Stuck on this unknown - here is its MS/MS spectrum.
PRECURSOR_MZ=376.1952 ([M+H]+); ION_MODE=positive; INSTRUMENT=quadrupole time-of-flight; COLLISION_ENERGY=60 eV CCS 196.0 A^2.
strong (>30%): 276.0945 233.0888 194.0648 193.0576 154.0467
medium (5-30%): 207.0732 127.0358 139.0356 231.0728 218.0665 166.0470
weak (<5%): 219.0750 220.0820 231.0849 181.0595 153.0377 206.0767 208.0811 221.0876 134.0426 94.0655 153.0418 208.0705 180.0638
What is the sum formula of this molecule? C19H23F2N5O
What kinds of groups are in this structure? primary amine, urea, benzene ring, imidazole, aryl fluoride
Resolved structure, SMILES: NCC1CC(NC(=O)NC2CCc3nc(-c4ccc(F)cc4F)cn3C2)C1
